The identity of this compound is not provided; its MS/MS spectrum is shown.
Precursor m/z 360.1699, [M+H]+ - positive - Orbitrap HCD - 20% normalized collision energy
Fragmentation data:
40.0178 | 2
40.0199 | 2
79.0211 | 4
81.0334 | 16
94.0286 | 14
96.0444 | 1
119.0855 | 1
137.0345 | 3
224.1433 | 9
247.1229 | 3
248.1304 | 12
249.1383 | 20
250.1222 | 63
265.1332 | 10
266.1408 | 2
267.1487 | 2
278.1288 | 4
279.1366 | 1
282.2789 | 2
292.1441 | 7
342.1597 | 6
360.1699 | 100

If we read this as [M+H]+, the neutral should be 360.1699 - 1.0073 = 359.1626 Da.
Formula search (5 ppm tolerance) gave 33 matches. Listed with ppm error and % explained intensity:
C14H25N5O4S -0.3 ppm, 88%
C12H19F2N9O2 -1.0 ppm, 96%
C22H21N3O2 -2.1 ppm, 96%
C15H18FN9O +2.2 ppm, 91%
C13H23FN7O2P -2.4 ppm, 96%
Rather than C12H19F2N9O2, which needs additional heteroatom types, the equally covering C22H21N3O2 is selected (-2.1 ppm, RDBE 14).
Given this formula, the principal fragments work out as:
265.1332 C17H17N2O+, loss of C5H5NO
250.1222 C17H16NO+, loss of C5H6N2O
249.1383 C17H17N2+, loss of C5H5NO2
248.1304 C17H16N2+, loss of C5H6NO2
94.0286 C5H4NO+, loss of C17H18N2O
Annotated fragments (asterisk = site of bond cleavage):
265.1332 *NC(=O)c1cccc(N2Cc3cc(C)c(C)cc3C2)c1
250.1222 *C(=O)c1cccc(N2Cc3cc(C)c(C)cc3C2)c1
94.0286 *N=Cc1ccco1
Candidate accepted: c12cc(C)c(C)cc1CN(c1cccc(C(=O)NN=Cc3ccco3)c1)C2, C22H21N3O2.
